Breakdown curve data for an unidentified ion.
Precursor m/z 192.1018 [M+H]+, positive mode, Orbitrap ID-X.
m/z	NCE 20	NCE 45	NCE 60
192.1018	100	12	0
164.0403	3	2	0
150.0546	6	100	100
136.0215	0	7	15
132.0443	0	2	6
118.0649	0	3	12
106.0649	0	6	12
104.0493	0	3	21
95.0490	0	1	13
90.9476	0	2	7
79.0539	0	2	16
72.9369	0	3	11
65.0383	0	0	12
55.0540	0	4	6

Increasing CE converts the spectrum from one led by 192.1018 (C11H14NO2+) to one led by 150.0546 (C8H8NO2+).
fragments	150.0546 C8H8NO2+; 118.0649 C8H8N+; 106.0649 C7H8N+; 104.0493 C7H6N+; 95.0490 C6H7O+; 79.0539 C6H7+
formula	C11H13NO2
smiles	O=C(O)c1cccc(N2CCCC2)c1
